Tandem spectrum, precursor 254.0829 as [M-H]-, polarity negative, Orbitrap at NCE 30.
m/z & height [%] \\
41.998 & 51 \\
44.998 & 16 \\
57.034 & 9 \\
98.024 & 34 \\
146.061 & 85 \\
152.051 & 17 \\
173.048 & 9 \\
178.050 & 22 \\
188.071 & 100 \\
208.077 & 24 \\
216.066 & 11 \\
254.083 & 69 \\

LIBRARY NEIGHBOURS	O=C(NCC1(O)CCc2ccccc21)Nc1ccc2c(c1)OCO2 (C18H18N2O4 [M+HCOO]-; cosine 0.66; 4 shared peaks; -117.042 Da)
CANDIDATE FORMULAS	C10H16F3NOS (-1.1 ppm), C9H19Cl2N3O (-1.3 ppm), C7H15ClFN5O2 (+1.4 ppm), C12H14FNO4 (-2.0 ppm), C13H15F2NS (+3.3 ppm); 9 CHNOPSFCl formulas within 5 ppm
FORMULA	C12H14FNO4
GROUPS	carboxylic acid, amide, alcohol, benzene ring, aryl fluoride
SMILES	Cc1ccc(F)c(C(=O)NCC(C)(O)C(=O)O)c1
